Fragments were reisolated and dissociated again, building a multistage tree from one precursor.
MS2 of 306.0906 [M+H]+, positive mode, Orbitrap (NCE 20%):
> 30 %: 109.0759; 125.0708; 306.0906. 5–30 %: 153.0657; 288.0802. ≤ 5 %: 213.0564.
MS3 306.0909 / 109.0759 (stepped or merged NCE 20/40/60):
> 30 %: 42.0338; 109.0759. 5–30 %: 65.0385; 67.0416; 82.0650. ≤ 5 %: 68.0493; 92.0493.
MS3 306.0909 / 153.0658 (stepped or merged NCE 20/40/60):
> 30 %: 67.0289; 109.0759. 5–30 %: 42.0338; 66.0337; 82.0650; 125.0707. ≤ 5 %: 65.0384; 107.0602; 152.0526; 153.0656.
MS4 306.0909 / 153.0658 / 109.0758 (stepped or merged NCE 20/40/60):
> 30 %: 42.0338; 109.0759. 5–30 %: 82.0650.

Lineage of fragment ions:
C14H16N3O3S+, minus C8H7NO3S gives C6H9N2+
{"formula": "C14H15N3O3S", "smiles": "c1(NC(=O)c2nc(C)cc(C)n2)ccc(S(C)(=O)=O)cc1"}
